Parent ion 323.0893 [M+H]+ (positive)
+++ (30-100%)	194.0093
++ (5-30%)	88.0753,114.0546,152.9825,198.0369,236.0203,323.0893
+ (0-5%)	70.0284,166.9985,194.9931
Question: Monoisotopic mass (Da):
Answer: 322.0810
Question: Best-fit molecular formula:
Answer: C15H18N2O2S2
Question: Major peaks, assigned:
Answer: 236.0203 C11H10NOS2+; 194.0093 C9H8NS2+; 114.0546 C5H8NO2+; 88.0753 C4H10NO+; 70.0284 C3H4NO+
Question: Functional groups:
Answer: amide, morpholine, thiophene, thiazole
Question: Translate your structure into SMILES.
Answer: Cc1nc(-c2cccs2)c(CCC(=O)N2CCOCC2)s1
Question: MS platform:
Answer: Orbitrap ID-X
Question: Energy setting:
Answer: NCE 45%
